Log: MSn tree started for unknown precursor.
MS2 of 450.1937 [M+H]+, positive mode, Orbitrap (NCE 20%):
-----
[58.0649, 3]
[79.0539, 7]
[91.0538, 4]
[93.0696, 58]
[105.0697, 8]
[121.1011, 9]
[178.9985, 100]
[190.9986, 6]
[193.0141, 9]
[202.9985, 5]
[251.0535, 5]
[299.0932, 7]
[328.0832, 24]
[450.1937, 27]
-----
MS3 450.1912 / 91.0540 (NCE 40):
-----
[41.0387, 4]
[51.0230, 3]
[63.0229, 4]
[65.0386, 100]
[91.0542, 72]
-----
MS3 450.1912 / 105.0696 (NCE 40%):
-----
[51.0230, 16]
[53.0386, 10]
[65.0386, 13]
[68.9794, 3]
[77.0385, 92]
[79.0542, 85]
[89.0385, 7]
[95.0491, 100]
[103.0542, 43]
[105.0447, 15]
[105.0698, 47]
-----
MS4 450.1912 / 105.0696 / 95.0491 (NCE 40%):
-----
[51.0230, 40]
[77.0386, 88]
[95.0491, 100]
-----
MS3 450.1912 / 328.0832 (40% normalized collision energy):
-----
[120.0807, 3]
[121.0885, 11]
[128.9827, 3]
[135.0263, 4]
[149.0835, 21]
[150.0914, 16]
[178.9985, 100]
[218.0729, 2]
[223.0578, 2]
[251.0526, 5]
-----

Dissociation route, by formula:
C27H32NOS2+, minus C20H25NOS2 gives C7H7+
C27H32NOS2+, minus C19H23NOS2 gives C8H9+
C27H32NOS2+, minus C9H14 gives C18H18NOS2+
Composition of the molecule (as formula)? C27H31NOS2. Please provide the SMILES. CCN(CC=CC#CC(C)(C)C)Cc1cccc(OCc2cc(-c3ccsc3)cs2)c1.
